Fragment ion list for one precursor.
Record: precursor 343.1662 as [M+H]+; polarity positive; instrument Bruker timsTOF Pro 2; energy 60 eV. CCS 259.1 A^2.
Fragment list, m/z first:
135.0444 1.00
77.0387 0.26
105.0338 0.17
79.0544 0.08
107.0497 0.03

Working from [M+H]+: M = 343.1662 - 1.0073 = 342.1589 Da.
Elemental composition C19H22N2O4 (+2.8 ppm, RDBE 10), picked from 57 formulas within 10 ppm.
The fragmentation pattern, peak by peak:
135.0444 C8H7O2+, loss of C11H16N2O2; methylenedioxybenzyl or methoxybenzoyl
105.0338 C7H5O+, loss of C12H18N2O3
79.0544 C6H7+, loss of C13H16N2O4
77.0387 C6H5+, loss of C13H18N2O4; phenyl
Fragments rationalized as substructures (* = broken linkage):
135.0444 *Cc1ccc2c(c1)OCO2
79.0544 *c1cccc(*)c1
77.0387 *c1cccc(*)c1
The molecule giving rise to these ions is CCOc1cccc(CNC(=O)N(C)Cc2ccc3c(c2)OCO3)c1 (C19H22N2O4).
